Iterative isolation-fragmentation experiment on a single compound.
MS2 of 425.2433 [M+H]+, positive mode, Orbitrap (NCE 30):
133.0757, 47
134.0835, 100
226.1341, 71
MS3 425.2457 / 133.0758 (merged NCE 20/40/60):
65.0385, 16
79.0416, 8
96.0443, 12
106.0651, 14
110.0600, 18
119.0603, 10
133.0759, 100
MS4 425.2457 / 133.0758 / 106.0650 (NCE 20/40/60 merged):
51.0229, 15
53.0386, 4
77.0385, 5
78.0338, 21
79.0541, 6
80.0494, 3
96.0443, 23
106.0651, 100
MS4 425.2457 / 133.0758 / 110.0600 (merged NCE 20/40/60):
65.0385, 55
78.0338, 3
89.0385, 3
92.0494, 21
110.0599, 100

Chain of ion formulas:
C26H29N6+, minus C18H20N4 gives C8H9N2+, minus CHN gives C7H8N+
1. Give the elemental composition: C26H28N6
2. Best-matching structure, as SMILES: c1ccc(CN(CCN(Cc2ccccn2)Cc2ccccn2)Cc2ccccn2)nc1
3. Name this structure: TPEN
